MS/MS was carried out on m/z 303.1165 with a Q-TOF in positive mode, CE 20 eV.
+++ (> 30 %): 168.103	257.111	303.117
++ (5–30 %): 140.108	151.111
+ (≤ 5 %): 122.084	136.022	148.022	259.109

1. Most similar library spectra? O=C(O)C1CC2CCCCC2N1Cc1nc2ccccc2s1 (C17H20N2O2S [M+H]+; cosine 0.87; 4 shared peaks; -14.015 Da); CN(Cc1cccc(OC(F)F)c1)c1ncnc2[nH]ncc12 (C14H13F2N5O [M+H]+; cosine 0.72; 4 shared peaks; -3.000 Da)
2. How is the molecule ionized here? [M+H]+
3. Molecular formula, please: C16H18N2O2S
4. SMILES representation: O=C(O)C1C2CCCC2CN1Cc1nc2ccccc2s1
5. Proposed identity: rac-(1R,3aR,6aS)-2-[(1,3-benzothiazol-2-yl)methyl]-octahydrocyclopenta[c]pyrrole-1-carboxylic acid
